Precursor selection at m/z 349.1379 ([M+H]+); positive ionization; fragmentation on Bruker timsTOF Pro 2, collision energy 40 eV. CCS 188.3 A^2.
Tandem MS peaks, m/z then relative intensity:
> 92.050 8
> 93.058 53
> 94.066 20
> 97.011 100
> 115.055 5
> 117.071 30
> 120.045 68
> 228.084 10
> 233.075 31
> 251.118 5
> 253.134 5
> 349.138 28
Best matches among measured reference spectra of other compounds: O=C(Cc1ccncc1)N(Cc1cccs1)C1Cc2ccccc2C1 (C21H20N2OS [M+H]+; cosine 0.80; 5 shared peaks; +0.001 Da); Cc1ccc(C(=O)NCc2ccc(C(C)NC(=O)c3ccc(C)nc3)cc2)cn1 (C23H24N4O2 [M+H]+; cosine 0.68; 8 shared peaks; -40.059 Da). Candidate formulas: C21H20N2OS (+2.8 ppm), C12H24Cl2F2N4O (+3.2 ppm), C10H22F2N4O5S (+7.8 ppm); 85 CHNOPSFCl formulas within 10 ppm. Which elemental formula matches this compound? C21H20N2OS. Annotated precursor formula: C21H21N2OS+. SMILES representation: O=C(Cc1cccnc1)N(Cc1cccs1)C1Cc2ccccc2C1.
